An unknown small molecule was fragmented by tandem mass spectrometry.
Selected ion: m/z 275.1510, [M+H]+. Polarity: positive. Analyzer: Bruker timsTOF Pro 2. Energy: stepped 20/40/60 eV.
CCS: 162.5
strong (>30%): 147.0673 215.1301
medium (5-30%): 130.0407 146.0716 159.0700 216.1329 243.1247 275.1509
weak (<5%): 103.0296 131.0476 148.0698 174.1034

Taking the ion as [M+H]+, the neutral mass is 275.1510 - 1.0073 = 274.1437 Da.
The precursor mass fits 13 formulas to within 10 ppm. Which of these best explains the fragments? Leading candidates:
C14H18N4O2 +2.7 ppm, 94%
C12H23N2O3P -3.3 ppm, 80%
C13H22O6 +7.6 ppm, 76%
Best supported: C14H18N4O2, mass error +2.7 ppm, RDBE 8.
Major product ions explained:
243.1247 C13H15N4O+, loss of methanol (CH4O)
215.1301 C12H15N4+, loss of C2H4O2
147.0673 C7H7N4+, loss of C7H12O2
130.0407 C7H4N3+, loss of C7H15NO2
Substructures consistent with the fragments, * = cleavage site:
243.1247 *C(=O)C(Nc1ccc2nccnc2n1)C(C)(C)C
215.1301 *C(Nc1ccc2nccnc2n1)C(C)(C)C
147.0673 *Nc1ccc2nccnc2n1
130.0407 *c1ccc2nccnc2n1
What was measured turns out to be n1c(NC(C(=O)OC)C(C)(C)C)ccc2nccnc12, i.e. C14H18N4O2.
